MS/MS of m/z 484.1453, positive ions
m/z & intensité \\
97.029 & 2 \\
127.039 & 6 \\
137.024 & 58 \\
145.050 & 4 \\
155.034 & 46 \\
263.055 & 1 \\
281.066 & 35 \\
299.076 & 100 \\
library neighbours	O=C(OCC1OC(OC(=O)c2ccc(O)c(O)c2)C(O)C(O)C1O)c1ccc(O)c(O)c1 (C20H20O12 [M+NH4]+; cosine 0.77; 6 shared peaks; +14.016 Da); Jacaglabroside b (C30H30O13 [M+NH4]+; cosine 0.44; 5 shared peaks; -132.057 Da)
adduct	[M+NH4]+
neutral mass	466.1111
candidate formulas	C21H22O12 (+0.7 ppm), C19H25Cl2F5O3 (+3.0 ppm), C15H18N10O6S (-3.6 ppm), C18H14N10O6 (+3.6 ppm), C24H20F2N4S2 (+3.7 ppm); 198 CHNOPSFCl formulas within 5 ppm
formula	C21H22O12
rdbe	11
class	Hydrolyzable tannins
smiles	COc1cc(C(=O)O)ccc1OC1OC(COC(=O)c2ccc(O)c(O)c2)C(O)C(O)C1O
instrument	Orbitrap ID-X
collision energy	15% (normalized)
